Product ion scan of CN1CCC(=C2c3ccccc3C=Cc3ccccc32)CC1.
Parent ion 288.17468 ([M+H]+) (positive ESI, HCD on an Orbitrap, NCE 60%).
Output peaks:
over 30%: 58.06500 [C3H8N+] 70.06494 [C4H8N+] 82.06494 [C5H8N+] 96.08060 [C6H10N+] 191.08534 [C15H11+] 215.08541 [C17H11+]. 5 to 30%: 42.03380 [C2H4N+] 44.04944 [C2H6N+] 67.05405 [C5H7+] 91.05404 [C7H7+] 94.06501 [C6H8N+] 97.08846 [C6H11N+] 115.05412 [C9H7+] 117.06972 [C9H9+] 129.06970 [C10H9+] 178.07760 [C14H10+] 202.07757 [C16H10+] 203.08540 [C16H11+] 204.09322 [C16H12+] 216.09337 [C17H12+].
